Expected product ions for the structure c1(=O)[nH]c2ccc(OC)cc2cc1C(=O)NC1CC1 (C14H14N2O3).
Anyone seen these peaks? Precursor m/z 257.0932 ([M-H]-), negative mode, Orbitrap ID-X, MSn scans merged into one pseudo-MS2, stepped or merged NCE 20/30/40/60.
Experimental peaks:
#mass	RelativeIntensity
131.038	203
159.033	672
187.028	67
198.056	44
214.051	37
215.059	45
241.062	41
242.070	999
257.092	239
